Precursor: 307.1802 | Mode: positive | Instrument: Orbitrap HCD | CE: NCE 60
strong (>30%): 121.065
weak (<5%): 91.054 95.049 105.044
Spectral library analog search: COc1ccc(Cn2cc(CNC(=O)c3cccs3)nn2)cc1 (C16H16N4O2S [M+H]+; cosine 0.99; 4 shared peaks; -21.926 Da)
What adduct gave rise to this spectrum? [M]+
Formula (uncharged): C20H23N2O+
Q: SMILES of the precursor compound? COc1cccc(C[n+]2cn(Cc3ccccc3)c(C)c2C)c1
Putative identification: Lepidiline C
